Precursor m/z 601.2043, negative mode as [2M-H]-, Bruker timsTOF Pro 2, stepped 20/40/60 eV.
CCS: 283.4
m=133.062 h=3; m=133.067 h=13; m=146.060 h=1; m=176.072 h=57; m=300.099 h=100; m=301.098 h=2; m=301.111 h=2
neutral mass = 301.1063
formula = C15H15N3O4
smiles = O=C(O)Cn1ccc(NC(=O)C2COc3ccccc3C2)n1
